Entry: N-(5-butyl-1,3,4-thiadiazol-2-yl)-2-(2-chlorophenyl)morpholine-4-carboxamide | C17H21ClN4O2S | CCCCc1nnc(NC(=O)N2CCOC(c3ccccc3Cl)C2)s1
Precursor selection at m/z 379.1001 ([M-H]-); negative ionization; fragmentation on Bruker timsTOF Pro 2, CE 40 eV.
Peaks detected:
# Mass,Rel. Int.,assignment
72.987,5,
84.046,10,C4H6NO-
124.051,9,
125.016,3,C7H6Cl-
156.060,33,C6H10N3S-
166.042,10,C9H9ClN-
196.054,34,C10H11ClNO-
264.055,100,
